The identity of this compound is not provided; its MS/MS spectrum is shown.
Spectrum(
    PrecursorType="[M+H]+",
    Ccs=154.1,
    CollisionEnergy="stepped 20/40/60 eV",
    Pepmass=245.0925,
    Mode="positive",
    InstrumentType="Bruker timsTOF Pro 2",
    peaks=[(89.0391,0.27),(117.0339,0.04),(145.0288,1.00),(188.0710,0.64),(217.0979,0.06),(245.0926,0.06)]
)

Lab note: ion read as [M+H]+, so M = 245.0925 - 1.0073 = 244.0852 Da.
21 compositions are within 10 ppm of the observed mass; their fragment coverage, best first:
C13H12N2O3 +1.8 ppm, 100%
C7H13N6O2P +6.0 ppm, 97%
C5H14ClFN6O2 +0.6 ppm, 85%
Fragments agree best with C13H12N2O3, which has 9 rings plus double bonds and a +1.8 ppm error.
Reading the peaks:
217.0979 C12H13N2O2+, loss of carbon monoxide (CO)
188.0710 C11H10NO2+, loss of C2H3NO
145.0288 C9H5O2+, loss of C4H8N2O
117.0339 C8H5O+, loss of C5H8N2O2
89.0391 C7H5+, loss of C6H8N2O3
Give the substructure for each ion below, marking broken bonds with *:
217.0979 *CN(CCN*)C(=O)c1coc2ccccc12
145.0288 *C(=O)c1coc2ccccc12
117.0339 *c1coc2ccccc12
With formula C13H12N2O3, the structure that explains the spectrum is O=C1CN(C(=O)c2coc3ccccc23)CCN1.
